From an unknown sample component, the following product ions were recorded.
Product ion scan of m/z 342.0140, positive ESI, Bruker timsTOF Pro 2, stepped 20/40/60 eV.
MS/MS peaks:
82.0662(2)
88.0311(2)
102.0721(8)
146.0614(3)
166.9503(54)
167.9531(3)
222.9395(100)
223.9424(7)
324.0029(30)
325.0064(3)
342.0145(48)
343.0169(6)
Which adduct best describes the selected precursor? [M+H]+. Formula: C14H13BrFNO3. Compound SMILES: O=C(c1cc2cc(Br)ccc2o1)N1CC(F)CC1CO. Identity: [(2S,4S)-1-(5-bromo-1-benzofuran-2-carbonyl)-4-fluoropyrrolidin-2-yl]methanol.
